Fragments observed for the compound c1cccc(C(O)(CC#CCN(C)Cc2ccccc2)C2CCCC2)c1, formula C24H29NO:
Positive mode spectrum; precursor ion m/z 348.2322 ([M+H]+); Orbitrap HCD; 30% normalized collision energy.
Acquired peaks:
30-100%: 330.2215	134.0958	91.0537. 5-30%: 348.2318	175.1114	174.1272	157.1006	129.0693	120.0802	44.0492. 0-5%: 239.1662	238.1587	167.0851	155.0853	141.0692	82.0646.
